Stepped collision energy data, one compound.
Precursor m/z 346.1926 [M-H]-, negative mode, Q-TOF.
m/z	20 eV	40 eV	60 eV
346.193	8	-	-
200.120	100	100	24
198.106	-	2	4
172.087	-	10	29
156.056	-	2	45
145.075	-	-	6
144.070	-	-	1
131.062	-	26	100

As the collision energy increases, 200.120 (C12H14N3-) gives way to 131.062 (C8H7N2-) as the dominant ion.
Fragments	200.120 C12H14N3-, 172.087 C10H10N3-, 156.056 C9H6N3-, 131.062 C8H7N2-
Formula	C22H25N3O
Smiles	Cc1ccc(C)c(CC(=O)N2CCCC2c2nc3cc(C)ccc3[nH]2)c1
